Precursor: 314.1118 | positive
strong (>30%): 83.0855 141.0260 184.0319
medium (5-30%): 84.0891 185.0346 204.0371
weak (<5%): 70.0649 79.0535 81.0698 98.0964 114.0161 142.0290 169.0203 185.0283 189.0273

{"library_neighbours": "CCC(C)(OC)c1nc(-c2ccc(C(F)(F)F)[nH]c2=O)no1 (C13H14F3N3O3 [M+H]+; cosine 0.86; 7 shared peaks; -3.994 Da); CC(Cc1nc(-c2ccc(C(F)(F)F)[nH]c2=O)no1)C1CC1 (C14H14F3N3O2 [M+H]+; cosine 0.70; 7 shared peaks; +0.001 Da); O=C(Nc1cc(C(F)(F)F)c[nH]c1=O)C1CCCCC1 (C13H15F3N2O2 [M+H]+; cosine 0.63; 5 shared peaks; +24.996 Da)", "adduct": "[M+H]+", "formula": "C14H14F3N3O2", "fragments": "204.0371 C10H4F2N3+, 184.0319 C7H4F2N3O+, 83.0855 C6H11+", "name": "3-[5-(1-cyclobutylethyl)-1,2,4-oxadiazol-3-yl]-6-(trifluoromethyl)-1,2-dihydropyridin-2-one", "smiles": "CC(c1nc(-c2ccc(C(F)(F)F)[nH]c2=O)no1)C1CCC1", "instrument": "Bruker timsTOF Pro 2", "collision_energy": "40 eV", "ccs": "166.9"}
